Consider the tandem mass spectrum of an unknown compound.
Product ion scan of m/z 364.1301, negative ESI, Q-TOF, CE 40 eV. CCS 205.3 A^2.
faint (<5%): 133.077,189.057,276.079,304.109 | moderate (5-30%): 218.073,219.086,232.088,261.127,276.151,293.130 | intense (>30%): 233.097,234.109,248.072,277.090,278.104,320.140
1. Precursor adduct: [M-H]-
2. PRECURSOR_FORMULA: C20H18N3O4-
3. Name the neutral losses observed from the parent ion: CO2 (carbon dioxide) to 320.140
4. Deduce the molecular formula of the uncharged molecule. C20H19N3O4
5. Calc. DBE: 13
6. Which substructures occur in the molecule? carboxylic acid; ester; methoxy; benzene ring; pyridine; pyrazole
7. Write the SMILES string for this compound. COC(=O)c1ccc(C=Cc2cc(C(=O)O)c3cnn(C(C)C)c3n2)cc1
